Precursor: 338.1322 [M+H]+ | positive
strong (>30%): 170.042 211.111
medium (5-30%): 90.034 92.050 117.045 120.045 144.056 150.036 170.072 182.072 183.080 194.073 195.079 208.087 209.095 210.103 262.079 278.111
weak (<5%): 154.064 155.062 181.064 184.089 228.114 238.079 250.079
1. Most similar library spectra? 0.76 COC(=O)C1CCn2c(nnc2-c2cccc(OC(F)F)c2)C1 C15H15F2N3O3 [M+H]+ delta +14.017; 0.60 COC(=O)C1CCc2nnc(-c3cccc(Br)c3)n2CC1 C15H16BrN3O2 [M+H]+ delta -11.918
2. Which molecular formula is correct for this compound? C16H17F2N3O3
3. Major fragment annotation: 278.111 C14H14F2N3O+; 262.079 C13H10F2N3O+; 210.103 C13H12N3+
4. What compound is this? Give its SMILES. COC(=O)C1CCc2nnc(-c3cccc(OC(F)F)c3)n2CC1
5. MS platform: Bruker timsTOF Pro 2
6. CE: 60 eV
